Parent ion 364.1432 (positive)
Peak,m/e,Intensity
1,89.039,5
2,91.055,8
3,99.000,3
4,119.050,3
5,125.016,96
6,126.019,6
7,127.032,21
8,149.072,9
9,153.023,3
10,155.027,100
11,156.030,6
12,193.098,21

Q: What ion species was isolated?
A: [M+H]+
Q: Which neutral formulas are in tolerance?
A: C15H23ClFN3O4 (-0.5 ppm), C11H21F4N5O2S (+2.0 ppm), C18H22ClN3O3 (+2.6 ppm), C21H18FN3O2 (-6.6 ppm); 87 CHNOPSFCl formulas within 10 ppm
Q: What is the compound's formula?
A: C18H22ClN3O3
Q: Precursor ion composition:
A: C18H23ClN3O3+
Q: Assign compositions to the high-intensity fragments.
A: 155.027 C8H8ClO+, 127.032 C7H8Cl+, 125.016 C7H6Cl+
Q: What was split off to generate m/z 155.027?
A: C10H15N3O2
Q: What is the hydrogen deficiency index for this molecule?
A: 9
Q: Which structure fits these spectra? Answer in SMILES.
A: COc1cccc(Cl)c1CNC(=O)c1nn(C)c2c1CC(C)OC2C
Q: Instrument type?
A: Bruker timsTOF Pro 2
Q: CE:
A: 40 eV
Q: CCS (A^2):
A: 186.2
